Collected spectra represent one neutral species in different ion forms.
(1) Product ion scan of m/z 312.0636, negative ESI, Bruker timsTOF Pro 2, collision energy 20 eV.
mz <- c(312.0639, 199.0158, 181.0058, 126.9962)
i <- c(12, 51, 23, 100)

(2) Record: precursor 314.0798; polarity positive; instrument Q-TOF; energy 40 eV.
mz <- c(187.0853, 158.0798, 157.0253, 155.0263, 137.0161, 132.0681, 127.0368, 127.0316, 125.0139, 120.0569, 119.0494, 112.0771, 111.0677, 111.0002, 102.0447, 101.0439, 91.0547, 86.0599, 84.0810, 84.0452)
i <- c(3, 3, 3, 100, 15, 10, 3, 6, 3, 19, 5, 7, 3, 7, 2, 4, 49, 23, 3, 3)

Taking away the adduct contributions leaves 313.0709 from 312.0636 as [M-H]-, 313.0725 from 314.0798 as [M+H]+.
- Assigned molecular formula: C14H16ClNO5
- Which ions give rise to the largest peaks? from the [M+H]+ precursor, 155.0263 C8H8ClO+; 137.0161 C8H6Cl+; 111.0002 C6H4Cl+; 91.0547 C7H7+; 86.0599 C4H8NO+
- Structure, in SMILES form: CC(Oc1ccccc1Cl)C(=O)N1CCOCC1C(=O)O
